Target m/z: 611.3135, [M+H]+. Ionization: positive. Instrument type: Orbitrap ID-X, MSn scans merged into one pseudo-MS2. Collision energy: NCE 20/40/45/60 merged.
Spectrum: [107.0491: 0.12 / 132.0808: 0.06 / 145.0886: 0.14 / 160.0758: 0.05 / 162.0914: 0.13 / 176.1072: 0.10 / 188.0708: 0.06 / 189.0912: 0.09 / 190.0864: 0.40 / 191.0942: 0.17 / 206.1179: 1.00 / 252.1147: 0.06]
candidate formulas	C37H42N2O6 (+3.2 ppm), C23H44F6N8S2 (+4.5 ppm), C38H40F6 (+4.6 ppm); 246 CHNOPSFCl formulas within 5 ppm
formula	C37H42N2O6
fragments	206.1179 C12H16NO2+; 191.0942 C11H13NO2+; 190.0864 C11H12NO2+; 189.0912 C12H13O2+; 176.1072 C11H14NO+; 162.0914 C10H12NO+; 145.0886 C10H11N+; 107.0491 C7H7O+
smiles	COc1cc2c(cc1OC)C(Cc1ccc(O)c(Oc3cc4c(cc3OC)CCN(C)C4Cc3ccc(O)cc3)c1)N(C)CC2
name	Liensinine
main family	Nelumbonaceae
